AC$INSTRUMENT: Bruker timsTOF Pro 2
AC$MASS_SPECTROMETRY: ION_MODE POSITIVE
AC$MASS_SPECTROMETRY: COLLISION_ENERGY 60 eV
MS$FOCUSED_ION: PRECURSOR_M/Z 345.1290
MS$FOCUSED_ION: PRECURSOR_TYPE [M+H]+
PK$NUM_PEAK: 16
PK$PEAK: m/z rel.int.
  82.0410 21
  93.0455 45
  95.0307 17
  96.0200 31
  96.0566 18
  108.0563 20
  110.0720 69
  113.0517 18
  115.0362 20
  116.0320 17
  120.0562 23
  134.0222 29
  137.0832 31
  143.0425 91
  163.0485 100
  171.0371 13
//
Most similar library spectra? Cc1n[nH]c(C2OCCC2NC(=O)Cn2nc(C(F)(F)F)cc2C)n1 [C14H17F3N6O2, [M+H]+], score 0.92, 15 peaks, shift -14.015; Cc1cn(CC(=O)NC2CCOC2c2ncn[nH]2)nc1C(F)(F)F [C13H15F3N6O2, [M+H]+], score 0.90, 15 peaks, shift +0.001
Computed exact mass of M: 344.1209
Which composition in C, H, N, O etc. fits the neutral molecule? C13H15F3N6O2
PRECURSOR_FORMULA: C13H16F3N6O2+
What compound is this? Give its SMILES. Cc1cc(C(F)(F)F)nn1CC(=O)NC1CCOC1c1ncn[nH]1
What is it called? 2-[5-methyl-3-(trifluoromethyl)-1H-pyrazol-1-yl]-N-[(2R,3S)-2-(1H-1,2,4-triazol-5-yl)oxolan-3-yl]acetamide
